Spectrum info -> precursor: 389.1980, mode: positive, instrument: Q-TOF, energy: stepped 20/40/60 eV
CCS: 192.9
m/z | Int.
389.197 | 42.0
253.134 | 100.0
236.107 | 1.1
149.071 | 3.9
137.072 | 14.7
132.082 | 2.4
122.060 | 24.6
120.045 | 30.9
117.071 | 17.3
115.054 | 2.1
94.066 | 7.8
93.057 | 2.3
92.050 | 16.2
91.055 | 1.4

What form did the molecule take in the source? [M+H]+
Molecular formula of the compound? C23H24N4O2
Fragment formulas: 253.134 C16H17N2O+; 149.071 C8H9N2O+; 137.072 C7H9N2O+; 122.060 C7H8NO+; 120.045 C7H6NO+; 117.071 C9H9+; 94.066 C6H8N+; 92.050 C6H6N+
Proposed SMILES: Cc1ccc(C(=O)NCc2ccc(C(C)NC(=O)c3ccc(C)nc3)cc2)cn1
